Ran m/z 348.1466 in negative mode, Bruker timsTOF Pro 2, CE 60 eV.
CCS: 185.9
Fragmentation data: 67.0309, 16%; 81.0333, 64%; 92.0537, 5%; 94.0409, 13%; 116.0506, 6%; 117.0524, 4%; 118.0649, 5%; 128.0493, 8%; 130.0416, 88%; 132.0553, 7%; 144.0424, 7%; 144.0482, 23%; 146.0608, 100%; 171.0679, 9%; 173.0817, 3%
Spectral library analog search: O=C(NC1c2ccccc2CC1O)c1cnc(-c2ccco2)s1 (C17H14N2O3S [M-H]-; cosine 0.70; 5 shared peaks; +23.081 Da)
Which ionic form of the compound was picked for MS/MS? [M-H]-
Formulas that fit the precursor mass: C19H19N5O2 (0.0 ppm), C10H25ClFN5O5 (+3.0 ppm), C16H20FN5O3 (-3.3 ppm), C10H26Cl2FN7O (-6.1 ppm); 51 CHNOPSFCl formulas within 10 ppm
Formula: C19H19N5O2
Double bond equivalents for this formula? 13
Propose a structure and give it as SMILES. O=C(Nc1ccnn1Cc1ccccn1)NC1c2ccccc2CC1O
